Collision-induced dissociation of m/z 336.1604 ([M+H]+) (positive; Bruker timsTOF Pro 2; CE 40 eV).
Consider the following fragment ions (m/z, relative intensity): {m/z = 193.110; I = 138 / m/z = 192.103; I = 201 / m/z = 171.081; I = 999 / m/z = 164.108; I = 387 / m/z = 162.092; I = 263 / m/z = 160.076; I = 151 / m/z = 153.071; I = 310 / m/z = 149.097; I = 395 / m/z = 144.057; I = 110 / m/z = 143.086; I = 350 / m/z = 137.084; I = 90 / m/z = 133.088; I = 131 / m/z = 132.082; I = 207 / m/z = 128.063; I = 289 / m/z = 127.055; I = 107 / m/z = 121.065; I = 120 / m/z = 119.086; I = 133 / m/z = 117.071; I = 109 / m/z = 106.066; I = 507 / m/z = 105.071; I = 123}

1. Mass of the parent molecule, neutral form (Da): 335.1521
2. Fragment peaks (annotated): 171.081 C12H11O+; 164.108 C10H14NO+; 153.071 C12H9+; 143.086 C11H11+; 106.066 C7H8N+
3. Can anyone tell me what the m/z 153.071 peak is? C12H9+
4. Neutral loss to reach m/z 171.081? C9H11NO2
5. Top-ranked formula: C21H21NO3
6. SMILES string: COCc1ccc(NC(=O)C(C)Oc2cccc3ccccc23)cc1
